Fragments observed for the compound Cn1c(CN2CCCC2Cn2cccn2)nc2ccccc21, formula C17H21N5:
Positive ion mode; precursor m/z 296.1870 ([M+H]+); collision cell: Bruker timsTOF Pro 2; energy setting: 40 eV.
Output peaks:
Dominant [over 30%] | 145.0765 [C9H9N2+], 96.0811 [C6H10N+]
Intermediate [5 to 30%] | 164.1185 [C9H14N3+], 84.0811 [C5H10N+]
Minor [up to 5%] | 228.1504 [C14H18N3+]
Collision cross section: 167.0
